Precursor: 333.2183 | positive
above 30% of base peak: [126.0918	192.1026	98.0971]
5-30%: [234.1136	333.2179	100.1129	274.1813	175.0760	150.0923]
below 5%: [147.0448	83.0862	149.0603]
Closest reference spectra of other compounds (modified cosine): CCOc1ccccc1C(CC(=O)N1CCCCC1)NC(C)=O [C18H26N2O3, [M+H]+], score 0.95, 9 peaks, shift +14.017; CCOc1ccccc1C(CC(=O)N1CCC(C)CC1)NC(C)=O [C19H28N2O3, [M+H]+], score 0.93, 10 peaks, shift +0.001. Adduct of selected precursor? [M+H]+. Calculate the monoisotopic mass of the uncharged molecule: 332.2100. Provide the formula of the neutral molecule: C19H28N2O3. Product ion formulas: 274.1813 C17H24NO2+; 234.1136 C13H16NO3+; 192.1026 C11H14NO2+; 175.0760 C11H11O2+; 150.0923 C9H12NO+; 126.0918 C7H12NO+; 100.1129 C6H14N+; 98.0971 C6H12N+. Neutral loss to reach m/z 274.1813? C2H5NO. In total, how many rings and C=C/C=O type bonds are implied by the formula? 7. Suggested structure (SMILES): CC(=O)NC(CC(=O)N1CCCCC1C)c1ccccc1OCC. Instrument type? Bruker timsTOF Pro 2. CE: 20 eV. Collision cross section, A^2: 180.9.
